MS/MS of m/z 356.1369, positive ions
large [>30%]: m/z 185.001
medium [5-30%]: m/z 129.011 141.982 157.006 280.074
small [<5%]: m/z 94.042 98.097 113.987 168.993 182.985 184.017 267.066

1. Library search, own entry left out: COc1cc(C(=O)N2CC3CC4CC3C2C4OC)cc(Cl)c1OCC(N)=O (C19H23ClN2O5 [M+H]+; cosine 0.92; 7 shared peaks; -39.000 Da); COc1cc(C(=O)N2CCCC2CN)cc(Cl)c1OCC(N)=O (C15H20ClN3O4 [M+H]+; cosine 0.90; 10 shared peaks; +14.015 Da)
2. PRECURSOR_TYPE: [M+H]+
3. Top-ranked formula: C16H22ClN3O4
4. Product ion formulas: 185.001 C8H6ClO3+; 157.006 C7H6ClO2+; 129.011 C6H6ClO+
5. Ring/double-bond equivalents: 7
6. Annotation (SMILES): COc1cc(C(=O)N2CCCCC2CN)cc(Cl)c1OCC(N)=O
7. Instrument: Bruker timsTOF Pro 2
8. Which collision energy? 60 eV
9. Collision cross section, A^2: 193.4
